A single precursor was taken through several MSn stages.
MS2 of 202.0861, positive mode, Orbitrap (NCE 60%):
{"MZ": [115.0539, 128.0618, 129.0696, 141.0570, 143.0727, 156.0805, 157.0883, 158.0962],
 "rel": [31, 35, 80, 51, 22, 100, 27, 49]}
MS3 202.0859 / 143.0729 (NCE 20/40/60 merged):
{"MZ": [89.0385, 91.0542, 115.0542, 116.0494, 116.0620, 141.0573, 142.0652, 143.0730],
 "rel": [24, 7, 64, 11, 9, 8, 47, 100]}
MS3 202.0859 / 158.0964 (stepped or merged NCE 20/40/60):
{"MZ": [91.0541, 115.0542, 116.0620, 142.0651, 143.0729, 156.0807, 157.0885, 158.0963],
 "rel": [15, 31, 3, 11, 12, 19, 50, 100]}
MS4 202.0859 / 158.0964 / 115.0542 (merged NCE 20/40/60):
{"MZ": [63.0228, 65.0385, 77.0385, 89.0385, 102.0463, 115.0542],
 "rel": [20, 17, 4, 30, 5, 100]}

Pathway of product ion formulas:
C12H12NO2+, minus C2H3O2 gives C10H9N+
C12H12NO2+, minus CO2 gives C11H12N+, minus C2H5N gives C9H7+
Q: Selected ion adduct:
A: [M+H]+
Q: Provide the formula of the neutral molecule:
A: C12H11NO2
Q: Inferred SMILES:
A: Cc1ccc2nc(C)c(C(=O)O)cc2c1
